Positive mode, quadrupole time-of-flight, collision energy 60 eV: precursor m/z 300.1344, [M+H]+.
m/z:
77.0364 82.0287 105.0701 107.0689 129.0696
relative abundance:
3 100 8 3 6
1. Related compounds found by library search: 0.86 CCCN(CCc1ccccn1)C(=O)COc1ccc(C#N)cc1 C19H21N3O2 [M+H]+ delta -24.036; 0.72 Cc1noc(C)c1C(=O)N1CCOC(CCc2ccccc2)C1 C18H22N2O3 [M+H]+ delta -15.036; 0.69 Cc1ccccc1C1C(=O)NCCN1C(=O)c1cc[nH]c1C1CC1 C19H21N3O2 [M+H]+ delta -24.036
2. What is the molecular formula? C16H17N3O3
3. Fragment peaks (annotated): 105.0701 C8H9+, 82.0287 C4H4NO+
4. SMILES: CC1Cc2ccccc2N1C(=O)Cn1ccc(=O)n(C)c1=O
